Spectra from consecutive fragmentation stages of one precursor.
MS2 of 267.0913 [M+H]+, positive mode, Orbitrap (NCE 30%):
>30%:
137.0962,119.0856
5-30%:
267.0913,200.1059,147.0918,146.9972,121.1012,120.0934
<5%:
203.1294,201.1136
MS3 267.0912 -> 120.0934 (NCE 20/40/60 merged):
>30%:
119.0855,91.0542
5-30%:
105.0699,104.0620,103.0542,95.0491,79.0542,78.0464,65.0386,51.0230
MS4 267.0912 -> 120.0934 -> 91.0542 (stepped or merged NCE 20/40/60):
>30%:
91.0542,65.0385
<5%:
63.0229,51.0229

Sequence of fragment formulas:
C11H15N4O2S+ -(C2H3N4O2S)-> C9H12+ -(C2H5)-> C7H7+
- Identify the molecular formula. C11H14N4O2S
- Structural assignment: Cc1cc(C)cc(C)c1S(=O)(=O)Nc1ncn[nH]1
